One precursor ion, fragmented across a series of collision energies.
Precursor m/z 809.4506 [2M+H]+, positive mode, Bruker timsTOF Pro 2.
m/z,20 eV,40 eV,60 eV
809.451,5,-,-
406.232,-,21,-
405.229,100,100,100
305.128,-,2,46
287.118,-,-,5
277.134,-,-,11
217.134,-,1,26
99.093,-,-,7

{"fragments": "405.229 C24H29N4O2+, 305.128 C19H17N2O2+, 277.134 C18H17N2O+, 217.134 C13H17N2O+", "formula": "C24H28N4O2", "smiles": "CN1CCN(Cc2ccc(C(=O)N3CCC4(C3)C(=O)Nc3ccccc34)cc2)CC1"}
